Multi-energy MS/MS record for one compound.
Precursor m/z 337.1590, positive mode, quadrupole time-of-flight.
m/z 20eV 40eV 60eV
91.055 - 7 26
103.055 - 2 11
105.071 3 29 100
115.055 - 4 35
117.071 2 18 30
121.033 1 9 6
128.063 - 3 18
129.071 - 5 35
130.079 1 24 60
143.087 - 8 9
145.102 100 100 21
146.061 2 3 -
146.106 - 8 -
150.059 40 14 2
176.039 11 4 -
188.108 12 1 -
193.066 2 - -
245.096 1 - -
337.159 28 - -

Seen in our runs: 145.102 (C11H13+) tops the low-energy scan, 105.071 (C8H9+) tops the high-energy scan.
Adduct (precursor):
[M+H]+
Annotate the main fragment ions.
188.108 C12H14NO+, 176.039 C6H10NO3S+, 150.059 C5H12NO2S+, 145.102 C11H13+, 130.079 C10H10+, 129.071 C10H9+, 128.063 C10H8+, 117.071 C9H9+
So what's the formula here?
C17H24N2O3S
Output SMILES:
Cc1ccccc1C(NC(=O)N1CCCS(=O)(=O)CC1)C1CC1
